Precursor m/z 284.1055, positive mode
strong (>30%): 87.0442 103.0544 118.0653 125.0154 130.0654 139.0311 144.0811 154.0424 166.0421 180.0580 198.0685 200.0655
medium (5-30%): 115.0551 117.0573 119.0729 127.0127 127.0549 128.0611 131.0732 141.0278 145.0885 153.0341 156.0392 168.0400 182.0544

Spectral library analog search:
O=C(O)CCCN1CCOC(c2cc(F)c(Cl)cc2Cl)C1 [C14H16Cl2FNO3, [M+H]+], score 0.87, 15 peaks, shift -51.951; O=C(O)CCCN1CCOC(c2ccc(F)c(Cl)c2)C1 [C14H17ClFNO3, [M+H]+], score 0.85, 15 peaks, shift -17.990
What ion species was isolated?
[M+H]+
Which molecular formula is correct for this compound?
C14H18ClNO3
Write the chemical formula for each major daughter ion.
198.0685 C10H13ClNO+; 130.0654 C9H8N+; 87.0442 C4H7O2+
Determine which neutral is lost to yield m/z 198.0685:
C4H6O2
Key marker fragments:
125.0154 = chlorobenzyl
Propose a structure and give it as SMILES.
O=C(O)CCCN1CCOC(c2ccccc2Cl)C1
Can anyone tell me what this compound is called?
4-[2-(2-chlorophenyl)morpholin-4-yl]butanoic acid
Which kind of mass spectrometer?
Bruker timsTOF Pro 2
Which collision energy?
40 eV
CCS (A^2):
161.8
